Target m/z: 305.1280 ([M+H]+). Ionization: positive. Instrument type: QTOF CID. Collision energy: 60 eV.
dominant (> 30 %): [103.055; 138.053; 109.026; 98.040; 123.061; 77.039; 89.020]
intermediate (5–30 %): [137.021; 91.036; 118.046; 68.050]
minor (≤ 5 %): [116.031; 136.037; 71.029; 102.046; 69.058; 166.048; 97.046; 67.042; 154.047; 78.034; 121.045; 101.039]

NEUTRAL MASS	304.1199
FORMULA	C14H16F4N2O
FRAGMENTS	138.053 C5H7F3N+; 109.026 C4H4F3+; 103.055 C8H7+
DIAGNOSTIC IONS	77.039 = phenyl
GROUPS	amide, secondary amine, benzene ring, pyrrolidine, trifluoromethyl, aryl fluoride
SMILES	O=C(NCCc1ccccc1F)C1CNCC1C(F)(F)F
